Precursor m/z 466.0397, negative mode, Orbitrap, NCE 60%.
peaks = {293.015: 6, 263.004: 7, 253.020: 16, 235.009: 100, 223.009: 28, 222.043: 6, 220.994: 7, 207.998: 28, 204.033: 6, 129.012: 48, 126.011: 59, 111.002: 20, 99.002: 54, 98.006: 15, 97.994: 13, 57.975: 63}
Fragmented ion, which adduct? [M+HCOO]-
What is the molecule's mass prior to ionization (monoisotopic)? 421.0419
Formula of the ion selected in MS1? C20H18Cl2N3O4S-
What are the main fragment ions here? 111.002 C4H3N2S-, 99.002 C3H3N2S-, 57.975 CNS-
For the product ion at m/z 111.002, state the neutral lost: C16H15Cl2NO4
Which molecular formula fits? C19H17Cl2N3O2S
Can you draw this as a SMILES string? O=C(CSc1ncc(CO)n1Cc1ccc(Cl)cc1)Nc1cccc(Cl)c1
